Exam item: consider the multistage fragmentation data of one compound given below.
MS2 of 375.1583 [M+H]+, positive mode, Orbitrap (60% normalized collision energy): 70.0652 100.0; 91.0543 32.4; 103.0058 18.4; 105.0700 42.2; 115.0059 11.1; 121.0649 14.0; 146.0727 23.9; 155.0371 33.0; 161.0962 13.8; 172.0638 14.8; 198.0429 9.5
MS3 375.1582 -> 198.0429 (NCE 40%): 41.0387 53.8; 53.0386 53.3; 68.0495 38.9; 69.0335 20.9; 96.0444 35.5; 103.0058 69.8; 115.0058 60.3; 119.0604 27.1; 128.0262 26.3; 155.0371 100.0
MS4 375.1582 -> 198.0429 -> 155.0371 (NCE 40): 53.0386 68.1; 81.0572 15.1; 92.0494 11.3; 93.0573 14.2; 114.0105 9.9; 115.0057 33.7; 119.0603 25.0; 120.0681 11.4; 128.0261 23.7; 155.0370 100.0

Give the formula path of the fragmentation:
C19H24ClN4O2+ -(C11H15NO)-> C8H9ClN3O+ -(CHNO)-> C7H8ClN2+
{"formula": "C19H23ClN4O2", "smiles": "COc1ccccc1C1(CNC(=O)N2CCC(n3cc(Cl)cn3)C2)CC1"}
